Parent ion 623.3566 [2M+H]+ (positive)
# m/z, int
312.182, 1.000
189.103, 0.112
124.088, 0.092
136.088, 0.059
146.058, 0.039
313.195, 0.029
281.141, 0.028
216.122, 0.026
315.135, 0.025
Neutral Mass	311.1746
Formula	C17H21N5O
Precursor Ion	C34H43N10O2+
Rdbe	10
Smiles	Cc1cnc(NCC2CC(=O)N(C)C2c2ccncc2)nc1C
Name	(4S,5R)-4-{[(4,5-dimethylpyrimidin-2-yl)amino]methyl}-1-methyl-5-(pyridin-4-yl)pyrrolidin-2-one
Instrument	Bruker timsTOF Pro 2
Collision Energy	20/40/60 eV combined
Ccs	254.9
